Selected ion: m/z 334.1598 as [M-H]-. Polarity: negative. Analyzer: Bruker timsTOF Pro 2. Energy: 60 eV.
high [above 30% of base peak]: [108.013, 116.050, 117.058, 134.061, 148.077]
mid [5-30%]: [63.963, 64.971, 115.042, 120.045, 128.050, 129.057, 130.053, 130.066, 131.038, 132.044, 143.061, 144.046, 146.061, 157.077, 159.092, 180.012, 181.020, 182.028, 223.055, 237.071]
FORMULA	C17H25N3O2S
NAME	1-(4-cyano-2,2-dimethylbutyl)-N-ethyl-2,3-dihydro-1H-indole-6-sulfonamide
SMILES	N1(CC(C)(C)CCC#N)CCc2ccc(S(=O)(=O)NCC)cc21
